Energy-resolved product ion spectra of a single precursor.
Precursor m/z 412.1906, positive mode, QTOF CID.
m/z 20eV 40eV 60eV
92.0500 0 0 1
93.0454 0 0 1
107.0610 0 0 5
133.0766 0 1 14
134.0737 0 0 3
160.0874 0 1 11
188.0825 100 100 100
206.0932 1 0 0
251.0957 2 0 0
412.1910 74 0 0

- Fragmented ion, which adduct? [M+H]+
- Fragment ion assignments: 188.0825 C10H10N3O+, 160.0874 C9H10N3+
- Elemental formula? C22H26ClN5O
- 2D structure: Cc1cc(C)n2nc(C)c(C(=O)NCC3CCN(c4cc(Cl)ccc4C)C3)c2n1
